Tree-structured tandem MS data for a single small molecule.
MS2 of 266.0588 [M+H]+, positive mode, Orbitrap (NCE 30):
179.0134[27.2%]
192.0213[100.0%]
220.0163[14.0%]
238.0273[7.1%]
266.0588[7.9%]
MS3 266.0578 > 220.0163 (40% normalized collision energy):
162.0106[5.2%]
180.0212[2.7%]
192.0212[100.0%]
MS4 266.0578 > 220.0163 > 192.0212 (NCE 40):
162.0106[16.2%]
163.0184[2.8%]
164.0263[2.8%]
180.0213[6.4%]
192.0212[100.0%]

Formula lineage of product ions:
C13H13ClNO3+ -(C2H6O)-> C11H7ClNO2+ -(CO)-> C10H7ClNO+
Write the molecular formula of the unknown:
C13H12ClNO3
Top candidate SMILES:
CCOC(=O)COc1ccc(Cl)c2cccnc12
